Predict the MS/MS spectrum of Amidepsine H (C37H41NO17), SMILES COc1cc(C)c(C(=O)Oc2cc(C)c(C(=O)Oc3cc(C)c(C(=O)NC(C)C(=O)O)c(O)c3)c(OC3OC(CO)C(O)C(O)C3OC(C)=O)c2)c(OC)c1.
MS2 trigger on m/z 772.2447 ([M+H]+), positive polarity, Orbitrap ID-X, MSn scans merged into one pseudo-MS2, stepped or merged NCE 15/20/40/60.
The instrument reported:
mz,intensity,formula
179.0705,100,C10H11O3+
136.0520,26,C8H8O2+
93.0335,25,C6H5O+
205.0710,12,C8H13O6+
121.0284,11,C7H5O2+
91.0542,10,C7H7+
164.0469,7,C9H8O3+
65.0386,7,
